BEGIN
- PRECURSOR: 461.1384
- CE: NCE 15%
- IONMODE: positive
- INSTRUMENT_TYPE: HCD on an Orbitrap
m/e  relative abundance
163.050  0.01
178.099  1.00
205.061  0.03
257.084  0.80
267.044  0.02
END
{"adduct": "[M+H]+", "candidate_formulas": "C30H20O5 (+0.1 ppm), C22H24N2O7S (+1.5 ppm), C17H30FO9PS (-4.6 ppm); 169 CHNOPSFCl formulas within 5 ppm", "formula": "C22H24N2O7S", "fragments": "257.084 C12H17O4S+, 178.099 C11H14O2+", "name": "Apremilast", "smiles": "CCOc1cc(C(CS(C)(=O)=O)N2C(=O)c3cccc(NC(C)=O)c3C2=O)ccc1OC"}
